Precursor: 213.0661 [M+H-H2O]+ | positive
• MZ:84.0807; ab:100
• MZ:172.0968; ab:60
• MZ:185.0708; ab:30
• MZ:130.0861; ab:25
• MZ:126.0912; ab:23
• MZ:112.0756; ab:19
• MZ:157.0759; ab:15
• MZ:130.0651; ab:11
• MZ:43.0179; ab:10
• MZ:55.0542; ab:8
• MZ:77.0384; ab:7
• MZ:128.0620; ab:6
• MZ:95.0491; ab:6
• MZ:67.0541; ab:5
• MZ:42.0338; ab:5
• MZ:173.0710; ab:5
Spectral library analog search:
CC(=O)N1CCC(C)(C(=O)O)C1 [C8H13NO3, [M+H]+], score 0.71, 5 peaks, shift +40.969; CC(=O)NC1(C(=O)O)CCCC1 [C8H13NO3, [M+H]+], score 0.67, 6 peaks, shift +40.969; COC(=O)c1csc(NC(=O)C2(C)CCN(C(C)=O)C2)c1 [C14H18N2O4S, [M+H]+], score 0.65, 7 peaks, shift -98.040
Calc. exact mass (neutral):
230.0691
Which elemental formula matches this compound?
C12H10N2O3
How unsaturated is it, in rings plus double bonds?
9
Present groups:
carboxylic acid; benzene ring
Candidate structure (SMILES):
O=C(O)Cn1nc(-c2ccccc2)ccc1=O
Instrument:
Orbitrap ID-X, MSn scans merged into one pseudo-MS2
Energy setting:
merged NCE 15/20/40/60
